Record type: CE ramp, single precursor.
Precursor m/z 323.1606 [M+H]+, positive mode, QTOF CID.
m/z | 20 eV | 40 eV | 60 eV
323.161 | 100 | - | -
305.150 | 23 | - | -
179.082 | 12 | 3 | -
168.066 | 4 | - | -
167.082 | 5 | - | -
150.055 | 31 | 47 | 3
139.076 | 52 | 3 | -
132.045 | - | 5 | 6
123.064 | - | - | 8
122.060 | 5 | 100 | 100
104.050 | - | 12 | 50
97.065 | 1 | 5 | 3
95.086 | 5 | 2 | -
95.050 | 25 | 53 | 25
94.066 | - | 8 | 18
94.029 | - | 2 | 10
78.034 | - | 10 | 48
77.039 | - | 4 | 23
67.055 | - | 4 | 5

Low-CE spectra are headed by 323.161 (C16H23N2O5+); high-CE spectra are headed by 122.060 (C7H8NO+).
1. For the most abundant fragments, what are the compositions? 305.150 C16H21N2O4+, 179.082 C9H11N2O2+, 150.055 C8H8NO2+, 139.076 C8H11O2+, 122.060 C7H8NO+, 104.050 C7H6N+, 95.050 C6H7O+, 94.066 C6H8N+
2. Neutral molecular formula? C16H22N2O5
3. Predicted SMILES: CCOc1cccnc1C(=O)NCC(C(=O)O)C1CCOCC1
